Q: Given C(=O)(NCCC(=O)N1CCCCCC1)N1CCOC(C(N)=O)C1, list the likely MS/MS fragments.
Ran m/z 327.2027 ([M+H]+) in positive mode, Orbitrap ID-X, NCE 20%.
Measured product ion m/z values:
strong (>30%): 131.0813 [C5H11N2O2+] 197.1284 [C10H17N2O2+]
medium (5-30%): 228.0979 [C9H14N3O4+] 327.2022 [C15H27N4O4+]
